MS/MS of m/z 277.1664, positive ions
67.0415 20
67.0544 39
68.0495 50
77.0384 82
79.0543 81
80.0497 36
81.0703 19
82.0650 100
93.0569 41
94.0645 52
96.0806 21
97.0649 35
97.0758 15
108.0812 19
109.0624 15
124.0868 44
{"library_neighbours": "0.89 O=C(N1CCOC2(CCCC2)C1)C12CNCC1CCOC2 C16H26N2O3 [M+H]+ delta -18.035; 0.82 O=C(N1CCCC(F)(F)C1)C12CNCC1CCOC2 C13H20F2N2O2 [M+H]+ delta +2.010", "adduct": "[M+H]+", "neutral_mass": "276.1586", "candidate_formulas": "C14H20N4O2 (+1.8 ppm), C13H25ClN2O2 (-4.8 ppm), C13H24O6 (+6.6 ppm); 8 CHNOPSFCl formulas within 10 ppm", "formula": "C14H20N4O2", "fragments": "82.0650 C5H8N+; 79.0543 C6H7+; 77.0384 C6H5+", "groups": "amide, secondary amine, pyrrolidine, pyrimidine", "smiles": "CCc1ncc(NC(=O)C23CNCC2CCOC3)cn1", "name": "rac-(3aR,7aR)-N-(2-ethylpyrimidin-5-yl)-octahydropyrano[3,4-c]pyrrole-3a-carboxamide", "instrument": "Bruker timsTOF Pro 2", "collision_energy": "60 eV", "ccs": "174.7"}
